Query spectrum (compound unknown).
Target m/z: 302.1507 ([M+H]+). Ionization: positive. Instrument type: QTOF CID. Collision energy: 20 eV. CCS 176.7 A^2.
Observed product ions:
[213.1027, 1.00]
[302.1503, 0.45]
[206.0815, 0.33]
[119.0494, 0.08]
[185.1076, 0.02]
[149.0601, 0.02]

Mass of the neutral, [M+H]+ basis: 302.1507 - 1.0073 = 301.1434 Da
Mass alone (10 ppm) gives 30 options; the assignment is C16H19N3O3, error +2.6 ppm, RDBE 9.
Going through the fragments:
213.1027 C13H13N2O+, loss of C3H7NO2
206.0815 C11H12NO3+, loss of C5H8N2
119.0494 C8H7O+, loss of C8H13N3O2
Fragments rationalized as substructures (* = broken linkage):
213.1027 *C(=O)c1cccc(Cn2nc(C)cc2C)c1
206.0815 *Cc1cccc(C(=O)NCC(=O)OC)c1
119.0494 *Cc1cccc(C(*)=O)c1
In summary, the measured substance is COC(=O)CNC(=O)c1cccc(Cn2nc(C)cc2C)c1, of composition C16H19N3O3.
